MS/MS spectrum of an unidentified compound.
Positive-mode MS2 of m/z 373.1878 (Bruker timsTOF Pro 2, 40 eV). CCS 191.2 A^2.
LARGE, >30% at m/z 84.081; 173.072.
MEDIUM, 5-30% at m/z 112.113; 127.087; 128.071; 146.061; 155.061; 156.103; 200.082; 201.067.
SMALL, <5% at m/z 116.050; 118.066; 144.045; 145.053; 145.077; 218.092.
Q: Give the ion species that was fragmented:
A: [M+H]+
Q: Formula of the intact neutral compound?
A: C19H24N4O4
Q: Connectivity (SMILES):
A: c1(CC(=O)NC2CCN(C(=O)OCC)CC2)nn(C)c(=O)c2ccccc12
